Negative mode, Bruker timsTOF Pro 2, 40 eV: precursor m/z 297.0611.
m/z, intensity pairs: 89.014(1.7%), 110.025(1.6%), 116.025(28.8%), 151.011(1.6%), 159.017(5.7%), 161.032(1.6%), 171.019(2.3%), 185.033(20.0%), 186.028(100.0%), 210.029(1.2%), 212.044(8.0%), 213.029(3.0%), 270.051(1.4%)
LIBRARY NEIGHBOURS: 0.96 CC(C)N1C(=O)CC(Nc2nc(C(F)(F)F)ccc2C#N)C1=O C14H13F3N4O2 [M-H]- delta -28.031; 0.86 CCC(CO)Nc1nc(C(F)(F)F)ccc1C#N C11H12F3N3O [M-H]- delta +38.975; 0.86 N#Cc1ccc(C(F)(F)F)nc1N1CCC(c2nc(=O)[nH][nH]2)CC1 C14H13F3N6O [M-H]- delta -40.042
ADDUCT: [M-H]-
FORMULA: C12H9F3N4O2
FRAGMENTS: 213.029 C9H4F3N2O-; 212.044 C9H5F3N3-; 186.028 C7H3F3N3-; 185.033 C8H4F3N2-; 159.017 C6H2F3N2-; 116.025 C6H2N3-
SMILES: CN1C(=O)CC(Nc2nc(C(F)(F)F)ccc2C#N)C1=O
